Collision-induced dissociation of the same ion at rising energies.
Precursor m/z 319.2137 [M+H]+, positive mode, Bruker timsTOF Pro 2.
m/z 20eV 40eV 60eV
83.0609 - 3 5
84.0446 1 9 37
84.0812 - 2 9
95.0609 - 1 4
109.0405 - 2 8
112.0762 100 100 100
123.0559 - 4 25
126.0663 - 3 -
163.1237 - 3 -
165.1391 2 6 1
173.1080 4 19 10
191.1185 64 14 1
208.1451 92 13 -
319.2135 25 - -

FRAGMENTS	208.1451 C11H18N3O+, 191.1185 C11H15N2O+, 173.1080 C11H13N2+, 123.0559 C6H7N2O+, 112.0762 C6H10NO+, 84.0446 C4H6NO+
FORMULA	C17H26N4O2
SMILES	CCN1CC(NC(=O)c2cn(C)nc2C2CCCCC2)CC1=O
NAME	3-cyclohexyl-N-(1-ethyl-5-oxopyrrolidin-3-yl)-1-methyl-1H-pyrazole-4-carboxamide
